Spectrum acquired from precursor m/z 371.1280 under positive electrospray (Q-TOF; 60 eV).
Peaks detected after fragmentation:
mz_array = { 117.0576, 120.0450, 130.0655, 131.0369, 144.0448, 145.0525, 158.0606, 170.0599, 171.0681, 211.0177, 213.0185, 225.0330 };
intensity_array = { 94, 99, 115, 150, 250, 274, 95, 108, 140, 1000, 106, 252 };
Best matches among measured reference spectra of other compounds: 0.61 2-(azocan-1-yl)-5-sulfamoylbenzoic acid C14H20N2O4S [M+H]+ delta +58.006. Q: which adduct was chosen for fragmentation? [M+H]+. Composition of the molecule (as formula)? C16H22N2O6S. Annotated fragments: 225.0330 C9H9N2O3S+, 170.0599 C11H8NO+, 145.0525 C9H7NO+, 144.0448 C9H6NO+, 131.0369 C8H5NO+. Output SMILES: CCC1CN(c2ccc(S(N)(=O)=O)cc2C(=O)O)CC2(CCOC2)O1.
